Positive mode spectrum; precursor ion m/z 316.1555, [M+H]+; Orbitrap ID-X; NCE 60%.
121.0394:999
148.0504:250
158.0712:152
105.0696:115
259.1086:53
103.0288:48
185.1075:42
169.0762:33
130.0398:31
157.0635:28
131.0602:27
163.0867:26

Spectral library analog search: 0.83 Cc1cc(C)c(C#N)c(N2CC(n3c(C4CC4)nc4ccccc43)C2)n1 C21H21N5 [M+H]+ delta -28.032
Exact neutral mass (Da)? 315.1484
Proposed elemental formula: C19H17N5
Give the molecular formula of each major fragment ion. 185.1075 C12H13N2+; 169.0762 C11H9N2+; 158.0712 C9H8N3+; 130.0398 C7H4N3+; 103.0288 C6H3N2+
SMILES: N#Cc1ccnc(N2CC(n3c(C4CC4)nc4ccccc43)C2)c1
